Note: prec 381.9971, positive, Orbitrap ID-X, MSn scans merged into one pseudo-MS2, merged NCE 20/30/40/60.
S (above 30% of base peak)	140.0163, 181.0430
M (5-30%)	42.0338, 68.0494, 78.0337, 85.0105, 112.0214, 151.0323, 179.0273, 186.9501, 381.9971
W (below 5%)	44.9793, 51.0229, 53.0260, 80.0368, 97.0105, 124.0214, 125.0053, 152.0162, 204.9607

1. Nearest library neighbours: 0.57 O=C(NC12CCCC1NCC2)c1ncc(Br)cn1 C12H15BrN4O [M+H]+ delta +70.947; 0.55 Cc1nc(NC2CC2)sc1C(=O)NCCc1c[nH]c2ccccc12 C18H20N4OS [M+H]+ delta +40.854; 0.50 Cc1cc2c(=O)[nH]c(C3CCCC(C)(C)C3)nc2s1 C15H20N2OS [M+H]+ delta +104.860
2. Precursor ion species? [M+H]+
3. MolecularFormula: C13H12BrN5O2S
4. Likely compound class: Thienopyrimidines
5. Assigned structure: Cc1cc2c(=O)n(NC(=O)c3nn(C)cc3Br)c(C)nc2s1
